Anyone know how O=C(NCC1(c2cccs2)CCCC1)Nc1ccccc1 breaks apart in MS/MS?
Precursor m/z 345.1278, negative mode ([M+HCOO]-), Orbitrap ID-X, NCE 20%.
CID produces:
MZ 299.1214 y 178
MZ 92.0499 y 164
MZ 44.9977 y 1000
